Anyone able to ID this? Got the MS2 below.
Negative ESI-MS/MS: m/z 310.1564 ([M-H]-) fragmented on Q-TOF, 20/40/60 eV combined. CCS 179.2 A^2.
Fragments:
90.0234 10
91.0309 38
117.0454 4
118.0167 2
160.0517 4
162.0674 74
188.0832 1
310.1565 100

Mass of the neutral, [M-H]- basis: 310.1564 + 1.0073 = 311.1637 Da
Of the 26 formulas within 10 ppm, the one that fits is C18H21N3O2 (+1.0 ppm, RDBE 10).
Annotated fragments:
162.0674 C8H8N3O-, loss of C10H12O
160.0517 C8H6N3O-, loss of C10H14O
117.0454 C7H5N2-, loss of C11H15NO2
91.0309 C5H3N2-, loss of C13H17NO2
90.0234 C5H2N2-, loss of C13H18NO2
Pieces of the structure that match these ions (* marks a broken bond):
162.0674 *N(CC)C(=O)c1cc(C#N)c[nH]1
160.0517 *N(CC)C(=O)c1cc(C#N)c[nH]1
91.0309 *c1cc(C#N)c[nH]1
90.0234 *c1cc(C#N)c[nH]1
Taken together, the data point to CCN(C(=O)c1cc(C#N)c[nH]1)C(C)Cc1ccc(OC)cc1 (C18H21N3O2).
